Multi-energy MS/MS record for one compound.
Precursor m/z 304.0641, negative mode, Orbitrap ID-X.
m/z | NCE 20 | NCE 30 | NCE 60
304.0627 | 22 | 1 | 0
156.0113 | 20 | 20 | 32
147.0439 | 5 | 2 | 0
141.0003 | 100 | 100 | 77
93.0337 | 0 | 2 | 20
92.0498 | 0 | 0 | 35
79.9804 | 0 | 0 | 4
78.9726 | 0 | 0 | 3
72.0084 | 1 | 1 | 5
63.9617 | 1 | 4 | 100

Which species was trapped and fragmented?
[M-H]-
Q: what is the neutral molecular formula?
C15H15NO4S
Structure, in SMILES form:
O=C(O)C(Cc1ccccc1)NS(=O)(=O)c1ccccc1
Which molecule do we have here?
(S)-3-phenyl-2-(phenylsulfonamido)propanoic acid
